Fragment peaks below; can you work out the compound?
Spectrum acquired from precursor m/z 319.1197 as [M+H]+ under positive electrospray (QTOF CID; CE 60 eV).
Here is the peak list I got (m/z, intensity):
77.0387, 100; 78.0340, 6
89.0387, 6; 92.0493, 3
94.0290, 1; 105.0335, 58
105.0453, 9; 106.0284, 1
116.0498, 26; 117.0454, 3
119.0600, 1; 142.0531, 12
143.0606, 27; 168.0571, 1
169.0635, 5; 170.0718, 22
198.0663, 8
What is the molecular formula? C18H14N4O2
Propose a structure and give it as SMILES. O=C(Nc1ccc(NC(=O)c2ccccc2)nc1)c1cccnc1
